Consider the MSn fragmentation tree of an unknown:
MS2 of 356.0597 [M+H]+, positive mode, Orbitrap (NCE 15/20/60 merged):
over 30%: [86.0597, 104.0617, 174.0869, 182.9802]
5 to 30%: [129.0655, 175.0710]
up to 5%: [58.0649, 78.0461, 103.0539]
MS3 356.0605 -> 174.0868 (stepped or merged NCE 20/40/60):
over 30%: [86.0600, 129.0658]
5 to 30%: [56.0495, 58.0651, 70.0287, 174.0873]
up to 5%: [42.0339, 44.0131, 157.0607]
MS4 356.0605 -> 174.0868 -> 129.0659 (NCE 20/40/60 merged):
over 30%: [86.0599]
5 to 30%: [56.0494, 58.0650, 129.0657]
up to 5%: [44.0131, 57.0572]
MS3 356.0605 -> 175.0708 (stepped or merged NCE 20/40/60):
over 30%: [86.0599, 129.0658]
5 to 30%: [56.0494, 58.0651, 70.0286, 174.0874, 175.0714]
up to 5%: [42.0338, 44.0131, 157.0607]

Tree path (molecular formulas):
C14H19BrN3O3+ -(C8H7Br)-> C6H12N3O3+ -(CH3NO)-> C5H9N2O2+
Based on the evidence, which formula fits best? C14H18BrN3O3
Inferred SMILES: CC(NC(=O)N1CCOC(C(N)=O)C1)c1ccc(Br)cc1
What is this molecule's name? N4-[(1R)-1-(4-bromophenyl)ethyl]morpholine-2,4-dicarboxamide
